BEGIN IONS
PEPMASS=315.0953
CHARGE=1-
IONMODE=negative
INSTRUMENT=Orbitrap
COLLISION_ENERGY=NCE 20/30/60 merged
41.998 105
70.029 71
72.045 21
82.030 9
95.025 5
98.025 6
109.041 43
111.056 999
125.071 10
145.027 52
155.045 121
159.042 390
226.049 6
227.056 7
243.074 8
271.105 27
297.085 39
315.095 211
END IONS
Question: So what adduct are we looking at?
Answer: [M-H]-
Question: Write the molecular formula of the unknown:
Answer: C14H15F3N2O3
Question: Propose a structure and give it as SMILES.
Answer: O=C(O)CC1C(=O)NCCN1Cc1cccc(C(F)(F)F)c1
